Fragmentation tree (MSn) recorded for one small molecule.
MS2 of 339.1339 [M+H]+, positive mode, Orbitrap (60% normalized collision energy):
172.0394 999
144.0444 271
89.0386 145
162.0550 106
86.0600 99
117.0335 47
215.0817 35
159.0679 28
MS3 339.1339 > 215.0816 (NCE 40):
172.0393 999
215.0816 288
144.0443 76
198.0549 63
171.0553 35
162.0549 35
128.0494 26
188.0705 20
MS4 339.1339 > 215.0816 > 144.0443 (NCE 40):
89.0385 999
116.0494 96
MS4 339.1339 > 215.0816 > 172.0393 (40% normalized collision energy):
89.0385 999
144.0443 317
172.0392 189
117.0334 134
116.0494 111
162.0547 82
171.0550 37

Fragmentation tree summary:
C19H19N2O4+ -(C7H8O2)-> C12H11N2O2+ -(C3H5NO)-> C9H6NO+
C19H19N2O4+ -(C7H8O2)-> C12H11N2O2+ -(C2H5N)-> C10H6NO2+
1. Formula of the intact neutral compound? C19H18N2O4
2. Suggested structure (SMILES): c1[nH]c(=O)c2ccccc2c1C(=O)N1CCOCC1c1ccc(C)o1
